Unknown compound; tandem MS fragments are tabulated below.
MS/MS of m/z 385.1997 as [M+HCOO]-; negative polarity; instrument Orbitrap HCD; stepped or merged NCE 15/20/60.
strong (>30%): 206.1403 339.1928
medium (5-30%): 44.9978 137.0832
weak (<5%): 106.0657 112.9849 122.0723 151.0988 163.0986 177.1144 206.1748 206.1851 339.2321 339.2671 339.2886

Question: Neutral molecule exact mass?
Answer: 340.2012
Question: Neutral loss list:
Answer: CH2O2 (formic acid from the adduct) to 339.1928
Question: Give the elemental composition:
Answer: C18H24N6O
Question: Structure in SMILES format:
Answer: Cc1cccc(NC(=O)N2CCN(c3cnnc(N(C)C)c3)CC2)c1
